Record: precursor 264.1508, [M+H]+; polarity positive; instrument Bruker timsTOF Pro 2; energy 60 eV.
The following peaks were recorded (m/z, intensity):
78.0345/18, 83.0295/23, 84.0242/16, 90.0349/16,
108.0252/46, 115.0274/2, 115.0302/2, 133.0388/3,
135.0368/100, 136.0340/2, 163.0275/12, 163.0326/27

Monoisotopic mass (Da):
263.1434
Calculated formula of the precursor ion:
C14H19FN3O+
What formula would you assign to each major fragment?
163.0326 C8H4FN2O+; 135.0368 C7H4FN2+
Calculated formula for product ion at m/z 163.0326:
C8H4FN2O+
Anyone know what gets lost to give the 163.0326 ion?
C6H15N
Which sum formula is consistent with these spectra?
C14H18FN3O
Compute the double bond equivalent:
7
Substructures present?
amide; pyridine; imidazole; aryl fluoride
Structure, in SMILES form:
CCC(C)(CC)NC(=O)c1nc2ccccn2c1F
